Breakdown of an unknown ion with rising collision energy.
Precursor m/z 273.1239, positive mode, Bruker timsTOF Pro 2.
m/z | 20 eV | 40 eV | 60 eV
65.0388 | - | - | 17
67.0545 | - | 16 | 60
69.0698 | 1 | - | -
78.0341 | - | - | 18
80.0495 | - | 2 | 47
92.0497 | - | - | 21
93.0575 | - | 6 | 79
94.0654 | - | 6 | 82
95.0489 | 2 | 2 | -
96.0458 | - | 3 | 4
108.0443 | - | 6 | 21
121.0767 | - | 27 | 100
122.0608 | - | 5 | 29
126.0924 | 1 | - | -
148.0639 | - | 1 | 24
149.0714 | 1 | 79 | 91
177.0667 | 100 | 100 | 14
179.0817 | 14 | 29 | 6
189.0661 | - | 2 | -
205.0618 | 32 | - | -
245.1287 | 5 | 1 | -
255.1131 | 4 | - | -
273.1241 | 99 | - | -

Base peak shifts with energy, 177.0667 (C9H9N2O2+) first, then 121.0767 (C7H9N2+) at the top of the ramp.
Question: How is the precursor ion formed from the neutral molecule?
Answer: [M+H]+
Question: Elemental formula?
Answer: C15H16N2O3
Question: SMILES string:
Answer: CN1C(=O)COc2cc(NC(=O)C3CC=CC3)ccc21
